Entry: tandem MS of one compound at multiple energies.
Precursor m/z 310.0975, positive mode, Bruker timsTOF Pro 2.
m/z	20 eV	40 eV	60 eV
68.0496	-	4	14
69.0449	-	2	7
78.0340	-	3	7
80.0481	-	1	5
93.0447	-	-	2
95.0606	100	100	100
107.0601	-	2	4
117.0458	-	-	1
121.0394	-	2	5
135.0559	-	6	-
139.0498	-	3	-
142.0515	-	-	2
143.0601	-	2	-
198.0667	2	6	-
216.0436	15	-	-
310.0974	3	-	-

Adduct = [M+H]+
Fragments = 216.0436 C7H10N3O3S+; 95.0606 C5H7N2+
Formula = C12H15N5O3S
Smiles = c1cc(S(=O)(=O)NC)ncc1C(=O)NC(C)c1cc[nH]n1
Name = 6-(methylsulfamoyl)-N-[1-(1H-pyrazol-3-yl)ethyl]pyridine-3-carboxamide
